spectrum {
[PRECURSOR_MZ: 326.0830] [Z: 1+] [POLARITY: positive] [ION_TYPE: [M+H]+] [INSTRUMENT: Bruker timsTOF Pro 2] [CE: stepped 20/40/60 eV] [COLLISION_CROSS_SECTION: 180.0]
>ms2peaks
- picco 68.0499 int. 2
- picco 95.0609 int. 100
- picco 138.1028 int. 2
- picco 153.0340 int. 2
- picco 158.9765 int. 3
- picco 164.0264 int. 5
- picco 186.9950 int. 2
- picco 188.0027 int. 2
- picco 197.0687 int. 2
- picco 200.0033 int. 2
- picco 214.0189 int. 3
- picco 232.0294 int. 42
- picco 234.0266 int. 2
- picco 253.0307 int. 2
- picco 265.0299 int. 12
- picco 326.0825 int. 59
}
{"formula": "C15H17Cl2N3O", "groups": "tertiary amine; benzene ring; morpholine; pyrazole; aryl chloride", "smiles": "Cc1c[nH]nc1CN1CCOC(c2ccc(Cl)c(Cl)c2)C1", "name": "2-(3,4-dichlorophenyl)-4-[(4-methyl-1H-pyrazol-3-yl)methyl]morpholine"}
